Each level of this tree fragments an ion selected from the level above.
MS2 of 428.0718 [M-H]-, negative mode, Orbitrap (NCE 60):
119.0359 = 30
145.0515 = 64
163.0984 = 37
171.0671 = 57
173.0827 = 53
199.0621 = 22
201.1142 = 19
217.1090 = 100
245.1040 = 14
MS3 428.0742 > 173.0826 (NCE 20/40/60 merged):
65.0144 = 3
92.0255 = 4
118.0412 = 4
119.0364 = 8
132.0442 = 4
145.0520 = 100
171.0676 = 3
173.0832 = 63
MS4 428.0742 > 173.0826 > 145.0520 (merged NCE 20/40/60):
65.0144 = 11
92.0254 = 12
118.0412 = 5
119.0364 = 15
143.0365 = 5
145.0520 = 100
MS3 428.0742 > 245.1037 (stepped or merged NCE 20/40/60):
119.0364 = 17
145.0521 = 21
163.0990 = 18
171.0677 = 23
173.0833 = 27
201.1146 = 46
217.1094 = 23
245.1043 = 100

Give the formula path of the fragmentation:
C19H19BrN5O2- -(C10H10BrNO2)-> C9H9N4- -(C2H4)-> C7H5N4-
C19H19BrN5O2- -(C7H6BrN)-> C12H13N4O2-
FORMULA	C19H20BrN5O2
SMILES	O=C(Nc1cncnc1N1CCCC1)C1CC(=O)N(c2cccc(Br)c2)C1
